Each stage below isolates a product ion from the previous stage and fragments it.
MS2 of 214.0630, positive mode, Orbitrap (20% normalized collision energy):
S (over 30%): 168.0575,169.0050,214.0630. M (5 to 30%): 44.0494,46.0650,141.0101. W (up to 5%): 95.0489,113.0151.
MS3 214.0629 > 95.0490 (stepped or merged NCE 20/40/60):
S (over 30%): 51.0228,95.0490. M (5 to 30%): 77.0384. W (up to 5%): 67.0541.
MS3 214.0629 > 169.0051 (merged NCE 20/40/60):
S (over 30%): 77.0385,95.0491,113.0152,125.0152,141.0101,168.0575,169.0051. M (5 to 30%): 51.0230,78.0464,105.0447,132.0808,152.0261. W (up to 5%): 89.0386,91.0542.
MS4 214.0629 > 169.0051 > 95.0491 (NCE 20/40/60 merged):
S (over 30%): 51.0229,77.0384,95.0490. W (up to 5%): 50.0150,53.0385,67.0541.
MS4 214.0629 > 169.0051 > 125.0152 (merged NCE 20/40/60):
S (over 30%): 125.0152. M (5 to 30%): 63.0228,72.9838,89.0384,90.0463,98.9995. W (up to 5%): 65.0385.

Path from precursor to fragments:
C10H13ClNO2+ -(C2H7N)-> C8H6ClO2+ -(CO2)-> C7H6Cl+
ADDUCT: [M+H]+
FORMULA: C10H12ClNO2
SMILES: CN(C)C(C(=O)O)c1ccccc1Cl
